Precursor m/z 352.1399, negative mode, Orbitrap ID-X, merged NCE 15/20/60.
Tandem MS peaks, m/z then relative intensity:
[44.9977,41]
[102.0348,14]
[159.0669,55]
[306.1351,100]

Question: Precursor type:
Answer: [M+HCOO]-
Question: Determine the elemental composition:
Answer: C17H17N5O
Question: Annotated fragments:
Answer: 306.1351 C17H16N5O-, 159.0669 C8H7N4-, 102.0348 C7H4N-
Question: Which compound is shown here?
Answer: N-(1-phenylethyl)-2-(5-phenyl-2H-tetraazol-2-yl)acetamide
Question: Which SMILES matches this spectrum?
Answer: CC(NC(=O)Cn1nnc(-c2ccccc2)n1)c1ccccc1
